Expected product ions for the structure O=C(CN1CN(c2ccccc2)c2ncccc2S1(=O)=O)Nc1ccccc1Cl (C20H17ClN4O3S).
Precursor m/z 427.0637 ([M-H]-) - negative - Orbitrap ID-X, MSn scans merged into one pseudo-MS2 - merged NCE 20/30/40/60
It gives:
40.0190 <20> <C2H2N->
66.0346 <23>
93.0455 <239> <C5H5N2->
142.0656 <33>
167.0607 <245>
169.0763 <999>
193.0161 <39>
210.1027 <71> <C13H12N3->
233.0375 <181>
